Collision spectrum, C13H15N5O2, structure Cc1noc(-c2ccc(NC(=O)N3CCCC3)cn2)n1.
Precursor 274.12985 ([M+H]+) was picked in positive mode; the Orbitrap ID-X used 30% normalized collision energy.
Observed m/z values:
# peak_mz,Intensity,Annotation
203.05643,100,C9H7N4O2+
165.02953,70,
72.08072,31,C4H10N+
137.03455,20,
190.09752,11,C10H12N3O+
98.06004,2,C5H8NO+
